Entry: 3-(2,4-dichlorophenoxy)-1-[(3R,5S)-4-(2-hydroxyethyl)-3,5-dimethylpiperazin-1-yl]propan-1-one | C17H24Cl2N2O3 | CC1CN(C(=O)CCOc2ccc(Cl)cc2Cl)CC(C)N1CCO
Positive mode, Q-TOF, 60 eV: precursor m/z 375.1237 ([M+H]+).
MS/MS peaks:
84.081 / 53 "C5H10N+"; 96.081 / 27 "C6H10N+"; 98.097 / 66 "C6H12N+"; 102.092 / 64 "C5H12NO+"; 110.097 / 27 "C7H12N+"; 111.000 / 87 "C6H4Cl+"; 112.076 / 39 "C6H10NO+"; 138.092 / 93 "C8H12NO+"; 140.108 / 36 "C8H14NO+"; 144.961 / 52 "C6H3Cl2+"; 146.977 / 48 "C6H5Cl2+"; 174.972 / 100 "C7H5Cl2O+"
Collision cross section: 182.7
